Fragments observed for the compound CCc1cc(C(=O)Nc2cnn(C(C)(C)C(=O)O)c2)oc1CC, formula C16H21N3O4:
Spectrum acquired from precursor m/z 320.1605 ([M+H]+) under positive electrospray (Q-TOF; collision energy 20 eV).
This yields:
151.0760 9
234.1244 32
274.1559 99
320.1613 100
CCS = 186.1
